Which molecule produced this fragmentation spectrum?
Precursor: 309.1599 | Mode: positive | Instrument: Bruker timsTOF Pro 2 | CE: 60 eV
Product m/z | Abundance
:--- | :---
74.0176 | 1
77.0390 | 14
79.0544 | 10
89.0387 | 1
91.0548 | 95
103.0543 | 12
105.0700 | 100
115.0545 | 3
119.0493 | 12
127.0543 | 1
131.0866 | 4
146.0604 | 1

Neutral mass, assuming [M+H]+: 309.1599 - 1.0073 = 308.1526 Da.
Elemental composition C19H20N2O2 (+0.5 ppm, RDBE 11), picked from 28 formulas within 10 ppm.
Major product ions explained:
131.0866 C10H11+, loss of C9H10N2O2
119.0493 C8H7O+, loss of C11H14N2O
105.0700 C8H9+, loss of C11H12N2O2
103.0543 C8H7+, loss of C11H14N2O2
91.0548 C7H7+, loss of C12H14N2O2; benzyl/tropylium
79.0544 C6H7+, loss of C13H14N2O2
77.0390 C6H5+, loss of C13H16N2O2; phenyl
Cleaved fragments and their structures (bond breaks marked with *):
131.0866 *CCCc1ccccc1C*
119.0493 *C1COc2ccccc21
This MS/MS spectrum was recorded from O=C(NC1COc2ccccc21)N1CCCc2ccccc2C1, which has the formula C19H20N2O2.
